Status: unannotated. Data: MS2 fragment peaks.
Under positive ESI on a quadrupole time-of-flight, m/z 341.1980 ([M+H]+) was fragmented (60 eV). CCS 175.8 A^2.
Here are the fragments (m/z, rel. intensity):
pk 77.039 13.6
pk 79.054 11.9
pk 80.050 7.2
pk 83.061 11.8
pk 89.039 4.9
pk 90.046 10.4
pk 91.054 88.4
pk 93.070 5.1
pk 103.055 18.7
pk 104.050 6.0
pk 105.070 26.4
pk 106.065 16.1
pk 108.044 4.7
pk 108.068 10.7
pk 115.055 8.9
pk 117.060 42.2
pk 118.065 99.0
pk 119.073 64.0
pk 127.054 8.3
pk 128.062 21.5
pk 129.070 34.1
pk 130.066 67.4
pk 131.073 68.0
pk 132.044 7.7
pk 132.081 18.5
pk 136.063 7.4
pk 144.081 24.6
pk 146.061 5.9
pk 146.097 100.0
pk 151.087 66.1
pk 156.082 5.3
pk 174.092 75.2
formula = C19H24N4O2
smiles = CC(C)c1cc(C(=O)NCc2cccc(N3CCCC3=O)c2)n(C)n1
